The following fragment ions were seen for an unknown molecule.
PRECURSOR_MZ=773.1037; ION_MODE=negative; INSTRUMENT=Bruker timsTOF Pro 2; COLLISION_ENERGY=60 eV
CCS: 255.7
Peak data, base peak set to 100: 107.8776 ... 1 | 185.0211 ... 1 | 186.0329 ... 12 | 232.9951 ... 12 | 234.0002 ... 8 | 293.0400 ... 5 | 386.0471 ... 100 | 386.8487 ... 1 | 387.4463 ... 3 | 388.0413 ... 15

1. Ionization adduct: [2M-H]-
2. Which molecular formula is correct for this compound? C14H17N3O6S2
3. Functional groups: ester; sulfone; sulfonamide; benzene ring; pyrazole
4. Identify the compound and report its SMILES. CCOC(=O)c1cc(NS(=O)(=O)c2ccc(S(=O)(=O)CC)cc2)[nH]n1
